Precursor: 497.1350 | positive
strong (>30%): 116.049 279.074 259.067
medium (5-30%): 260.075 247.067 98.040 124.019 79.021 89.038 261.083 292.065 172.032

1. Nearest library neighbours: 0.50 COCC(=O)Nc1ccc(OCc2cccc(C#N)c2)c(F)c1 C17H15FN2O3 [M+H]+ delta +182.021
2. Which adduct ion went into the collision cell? [M+H]+
3. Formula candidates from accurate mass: C24H16F4N6O2 (+1.3 ppm), C25H25Cl2F3N2O (-3.8 ppm), C18H26FN2O11P (+3.8 ppm), C16H28F3N2O8PS (+4.3 ppm); 235 CHNOPSFCl formulas within 5 ppm
4. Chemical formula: C24H16F4N6O2
5. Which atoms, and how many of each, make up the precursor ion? C24H17F4N6O2+
6. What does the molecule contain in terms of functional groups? amide, nitrile, benzene ring, pyridine, pyrazole, trifluoromethyl, aryl fluoride
7. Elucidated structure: Cc1c(NC(=O)c2cc(C(N)=O)nc3cc(F)ccc23)c(C(F)(F)F)nn1Cc1ccc(C#N)cc1
8. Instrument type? Orbitrap ID-X
9. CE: NCE 60%
